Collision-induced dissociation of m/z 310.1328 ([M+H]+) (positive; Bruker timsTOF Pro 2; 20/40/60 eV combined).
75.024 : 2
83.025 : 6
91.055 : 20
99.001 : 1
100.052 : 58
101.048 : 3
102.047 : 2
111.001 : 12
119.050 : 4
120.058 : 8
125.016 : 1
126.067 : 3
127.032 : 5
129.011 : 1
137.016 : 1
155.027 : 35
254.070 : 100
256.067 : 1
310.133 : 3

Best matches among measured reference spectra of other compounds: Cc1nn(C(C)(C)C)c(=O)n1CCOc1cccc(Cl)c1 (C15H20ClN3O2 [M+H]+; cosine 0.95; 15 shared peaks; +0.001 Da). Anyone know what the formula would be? C15H20ClN3O2. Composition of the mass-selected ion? C15H21ClN3O2+. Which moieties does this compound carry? benzene ring; aryl chloride. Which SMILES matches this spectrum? Cc1nn(C(C)(C)C)c(=O)n1CCOc1ccccc1Cl. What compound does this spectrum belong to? 1-tert-butyl-4-[2-(2-chlorophenoxy)ethyl]-3-methyl-4,5-dihydro-1H-1,2,4-triazol-5-one.
